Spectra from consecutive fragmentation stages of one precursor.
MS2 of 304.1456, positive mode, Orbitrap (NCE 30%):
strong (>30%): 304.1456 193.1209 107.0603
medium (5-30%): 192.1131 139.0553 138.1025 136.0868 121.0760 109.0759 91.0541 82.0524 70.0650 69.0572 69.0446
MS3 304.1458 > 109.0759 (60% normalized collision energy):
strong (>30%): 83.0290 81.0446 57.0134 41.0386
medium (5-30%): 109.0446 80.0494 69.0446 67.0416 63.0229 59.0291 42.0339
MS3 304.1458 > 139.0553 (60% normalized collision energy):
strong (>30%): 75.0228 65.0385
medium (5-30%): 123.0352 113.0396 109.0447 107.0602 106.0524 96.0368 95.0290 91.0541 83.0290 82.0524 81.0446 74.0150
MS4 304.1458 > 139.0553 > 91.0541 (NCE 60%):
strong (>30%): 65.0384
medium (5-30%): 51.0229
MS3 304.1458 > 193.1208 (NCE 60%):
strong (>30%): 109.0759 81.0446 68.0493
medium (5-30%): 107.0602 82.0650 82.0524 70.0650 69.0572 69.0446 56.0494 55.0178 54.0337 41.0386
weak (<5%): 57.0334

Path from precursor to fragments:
C16H19FN3O2+ -(C10H10FNO2)-> C6H9N2+
C16H19FN3O2+ -(C8H11N3O)-> C8H8FO+ -(CHFO)-> C7H7+
C16H19FN3O2+ -(C6H4FO)-> C10H15N3O+
Q: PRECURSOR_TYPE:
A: [M+H]+
Q: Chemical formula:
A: C16H18FN3O2
Q: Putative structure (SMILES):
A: CC(Oc1ccccc1F)C(=O)N1CC(Cn2ccnc2)C1
